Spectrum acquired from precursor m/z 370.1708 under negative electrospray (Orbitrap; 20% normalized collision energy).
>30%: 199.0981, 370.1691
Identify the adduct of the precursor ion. [M-H]-. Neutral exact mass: 371.1780. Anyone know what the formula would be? C19H25N5OS.
